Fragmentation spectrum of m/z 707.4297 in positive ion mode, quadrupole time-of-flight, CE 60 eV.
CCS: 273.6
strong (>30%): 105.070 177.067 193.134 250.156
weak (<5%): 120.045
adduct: [2M+H]+
formula: C21H27N3O2
smiles: CCN(CC)C(=O)c1cccc(NC(=O)CNC(C)c2ccccc2)c1
name: N,N-diethyl-3-{2-[(1-phenylethyl)amino]acetamido}benzamide
